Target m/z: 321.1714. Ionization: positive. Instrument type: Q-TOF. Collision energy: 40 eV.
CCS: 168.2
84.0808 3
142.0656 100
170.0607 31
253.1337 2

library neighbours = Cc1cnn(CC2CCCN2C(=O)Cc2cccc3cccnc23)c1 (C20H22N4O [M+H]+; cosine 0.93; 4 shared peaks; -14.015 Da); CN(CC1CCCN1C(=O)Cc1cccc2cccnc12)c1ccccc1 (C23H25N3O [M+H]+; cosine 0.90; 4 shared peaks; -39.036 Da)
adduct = [M+H]+
candidate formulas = C19H20N4O (+1.3 ppm), C11H24N6O3S (+3.3 ppm), C18H25ClN2O (-4.4 ppm); 31 CHNOPSFCl formulas within 10 ppm
formula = C19H20N4O
precursor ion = C19H21N4O+
fragments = 170.0607 C11H8NO+; 142.0656 C10H8N+
smiles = O=C(Cc1cccc2cccnc12)N1CCCC1Cn1cccn1
